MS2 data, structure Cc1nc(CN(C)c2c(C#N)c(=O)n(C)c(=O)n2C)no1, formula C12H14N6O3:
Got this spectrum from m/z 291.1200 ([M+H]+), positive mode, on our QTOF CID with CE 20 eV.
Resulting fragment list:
faint (up to 5%) | 165.0773 [C7H9N4O+]; 220.0842 [C9H10N5O2+]; 234.0989 [C10H12N5O2+]; 249.1098 [C10H13N6O2+]
moderate (5 to 30%) | 107.0248 [C5H3N2O+]; 127.0511; 150.0670 [C7H8N3O+]; 291.1202 [C12H15N6O3+]
intense (over 30%) | 207.0884 [C9H11N4O2+]
Ion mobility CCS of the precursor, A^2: 162.7
